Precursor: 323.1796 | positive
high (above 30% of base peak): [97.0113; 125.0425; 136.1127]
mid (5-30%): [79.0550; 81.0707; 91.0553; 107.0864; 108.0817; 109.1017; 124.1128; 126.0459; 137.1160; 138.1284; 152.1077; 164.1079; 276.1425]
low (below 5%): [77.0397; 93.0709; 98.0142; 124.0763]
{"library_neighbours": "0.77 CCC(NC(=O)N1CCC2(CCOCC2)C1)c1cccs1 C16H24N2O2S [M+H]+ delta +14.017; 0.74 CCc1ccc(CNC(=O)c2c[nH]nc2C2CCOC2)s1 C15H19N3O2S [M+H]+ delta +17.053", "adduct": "[M+H]+", "formula": "C17H26N2O2S", "precursor_ion": "C17H27N2O2S+", "smiles": "CC(Cc1cccs1)NC(=O)C1(C2(O)CCNCC2)CCC1", "instrument": "Bruker timsTOF Pro 2", "collision_energy": "40 eV", "ccs": "175.9"}
